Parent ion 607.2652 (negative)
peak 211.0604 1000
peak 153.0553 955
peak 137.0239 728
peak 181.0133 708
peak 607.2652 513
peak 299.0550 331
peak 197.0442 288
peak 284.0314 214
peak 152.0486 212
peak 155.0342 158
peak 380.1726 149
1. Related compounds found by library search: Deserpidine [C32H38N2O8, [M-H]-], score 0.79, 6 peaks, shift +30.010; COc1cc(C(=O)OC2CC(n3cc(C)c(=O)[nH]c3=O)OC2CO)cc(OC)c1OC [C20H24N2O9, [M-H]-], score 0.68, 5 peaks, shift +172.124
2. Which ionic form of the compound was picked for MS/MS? [M-H]-
3. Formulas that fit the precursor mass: C33H40N2O9 (-1.5 ppm), C18H41FN10O10S (+2.1 ppm), C25H40F3N6O6P (+4.2 ppm), C30H34F6N6O (+4.4 ppm); 281 CHNOPSFCl formulas within 5 ppm
4. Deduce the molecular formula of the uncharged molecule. C33H40N2O9
5. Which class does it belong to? Alkaloids and derivatives / Yohimbine alkaloids
6. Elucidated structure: COC(=O)C1C2CC3c4[nH]c5cc(OC)ccc5c4CCN3CC2CC(OC(=O)c2cc(OC)c(OC)c(OC)c2)C1OC
7. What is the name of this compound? reserpine
8. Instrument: Orbitrap ID-X
9. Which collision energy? NCE 20/30/45/60 merged
